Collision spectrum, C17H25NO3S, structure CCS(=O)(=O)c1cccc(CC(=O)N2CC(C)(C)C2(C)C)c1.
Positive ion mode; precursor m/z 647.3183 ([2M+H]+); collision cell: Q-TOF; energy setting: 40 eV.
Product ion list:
abundant [> 30 %]: 240.069 [C11H14NO3S+],324.163 [C17H26NO3S+]
less abundant [5–30 %]: 268.101 [C13H18NO3S+],295.136 [C16H23O3S+]
